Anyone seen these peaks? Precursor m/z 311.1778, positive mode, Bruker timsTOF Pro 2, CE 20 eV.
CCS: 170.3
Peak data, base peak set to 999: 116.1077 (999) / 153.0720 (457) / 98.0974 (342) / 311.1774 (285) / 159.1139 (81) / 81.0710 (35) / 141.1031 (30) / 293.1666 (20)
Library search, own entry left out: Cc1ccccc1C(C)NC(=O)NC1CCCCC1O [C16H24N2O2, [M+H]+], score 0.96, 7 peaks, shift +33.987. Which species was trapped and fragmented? [M+H]+. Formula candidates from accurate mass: C14H28FO4P (-1.3 ppm), C16H23FN2O3 (+4.0 ppm), C13H28Cl2N4 (+4.6 ppm), C10H24FN6O2P (+7.4 ppm); 28 CHNOPSFCl formulas within 10 ppm. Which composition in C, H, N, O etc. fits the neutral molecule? C16H23FN2O3. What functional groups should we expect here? alcohol, methoxy, urea, benzene ring, aryl fluoride. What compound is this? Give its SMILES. COc1cccc(F)c1C(C)NC(=O)NC1CCCCC1O.
